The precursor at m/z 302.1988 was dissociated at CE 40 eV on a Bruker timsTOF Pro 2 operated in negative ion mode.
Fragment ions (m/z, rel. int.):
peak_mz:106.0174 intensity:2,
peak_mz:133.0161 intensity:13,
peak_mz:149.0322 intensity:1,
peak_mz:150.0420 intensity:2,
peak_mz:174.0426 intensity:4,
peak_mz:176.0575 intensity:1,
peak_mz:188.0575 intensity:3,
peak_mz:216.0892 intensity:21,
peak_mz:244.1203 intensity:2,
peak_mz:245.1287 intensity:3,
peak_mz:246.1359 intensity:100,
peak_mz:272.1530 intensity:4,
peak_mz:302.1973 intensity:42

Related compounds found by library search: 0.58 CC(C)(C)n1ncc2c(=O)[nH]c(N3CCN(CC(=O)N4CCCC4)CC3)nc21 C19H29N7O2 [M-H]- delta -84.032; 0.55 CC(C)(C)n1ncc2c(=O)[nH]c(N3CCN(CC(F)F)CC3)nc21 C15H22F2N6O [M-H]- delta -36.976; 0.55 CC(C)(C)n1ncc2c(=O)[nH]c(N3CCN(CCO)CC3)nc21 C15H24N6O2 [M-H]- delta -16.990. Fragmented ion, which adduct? [M-H]-. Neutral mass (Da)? 303.2059. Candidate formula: C16H25N5O. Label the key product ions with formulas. 272.1530 C14H18N5O-; 246.1359 C12H16N5O-; 245.1287 C12H15N5O-; 216.0892 C10H10N5O-; 174.0426 C7H4N5O-; 133.0161 C5HN4O-. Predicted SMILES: CCC1CCCN(c2nc3c(cnn3C(C)(C)C)c(=O)[nH]2)C1.
